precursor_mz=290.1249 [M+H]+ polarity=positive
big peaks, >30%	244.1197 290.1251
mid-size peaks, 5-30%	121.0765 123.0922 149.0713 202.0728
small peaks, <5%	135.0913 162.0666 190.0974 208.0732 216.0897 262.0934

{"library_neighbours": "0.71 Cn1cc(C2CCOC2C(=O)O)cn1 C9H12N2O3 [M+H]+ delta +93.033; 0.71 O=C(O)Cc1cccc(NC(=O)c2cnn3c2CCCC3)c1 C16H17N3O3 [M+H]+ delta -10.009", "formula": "C13H15N5O3", "neutral_losses": "CH2O2 (formic acid (or H2O + CO)) to 244.1197", "name": "2-[4-(4-cyclopropyl-1-methyl-1H-pyrazole-5-amido)-1H-pyrazol-1-yl]acetic acid", "smiles": "Cn1ncc(C2CC2)c1C(=O)Nc1cnn(CC(=O)O)c1", "instrument": "Bruker timsTOF Pro 2", "collision_energy": "20 eV", "ccs": "172.4"}
